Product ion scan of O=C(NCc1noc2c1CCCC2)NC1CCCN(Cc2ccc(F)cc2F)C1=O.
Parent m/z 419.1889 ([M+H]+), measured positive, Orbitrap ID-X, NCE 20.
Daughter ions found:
241.1146 [100] C12H15F2N2O+
153.1021 [53] C8H13N2O+
267.0938 [11] C13H13F2N2O2+
